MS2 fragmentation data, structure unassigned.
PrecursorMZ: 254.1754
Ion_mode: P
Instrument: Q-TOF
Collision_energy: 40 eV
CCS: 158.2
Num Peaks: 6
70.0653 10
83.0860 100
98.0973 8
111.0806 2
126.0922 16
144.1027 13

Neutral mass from [M+H]+: 254.1754 - 1.0073 = 253.1681 Da.
There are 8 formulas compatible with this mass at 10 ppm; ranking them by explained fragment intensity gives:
C14H23NO3 +1.3 ppm, 100%
C12H20FN5 -8.5 ppm, 91%
C7H23N7OS -1.4 ppm, 88%
C8H24N5O2P +5.4 ppm, 88%
C7H20FN7O2 +7.4 ppm, 88%
Alternative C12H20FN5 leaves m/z 144.1027 unexplained; C14H23NO3 annotates it as C7H14NO2+.
Scoring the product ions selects C14H23NO3 (mass error +1.3 ppm, RDBE 4).
Can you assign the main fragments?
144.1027 C7H14NO2+, loss of C7H10O
126.0922 C7H12NO+, loss of C7H12O2
98.0973 C6H12N+, loss of C8H12O3
83.0860 C6H11+, loss of C8H13NO3
70.0653 C4H8N+, loss of C10H16O3
With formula C14H23NO3, the structure that explains the spectrum is CC(CN(C(=O)C1CCCCC1)C1CC1)C(=O)O.
